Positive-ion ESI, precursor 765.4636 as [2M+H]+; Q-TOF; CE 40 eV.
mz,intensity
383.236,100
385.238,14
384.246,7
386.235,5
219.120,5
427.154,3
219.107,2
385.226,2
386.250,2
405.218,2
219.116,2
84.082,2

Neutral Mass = 382.2290
Formula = C20H34N2O3S
Fragments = 383.236 C20H35N2O3S+
Smiles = O=C(C1CCC2CCCCC2C1)N1CCC(N2CCS(=O)(=O)CC2)CC1
